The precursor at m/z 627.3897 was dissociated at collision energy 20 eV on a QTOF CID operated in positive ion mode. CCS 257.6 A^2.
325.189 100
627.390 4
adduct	[2M+Na]+
formula	C18H26N2O2
fragments	325.189 C18H26N2NaO2+
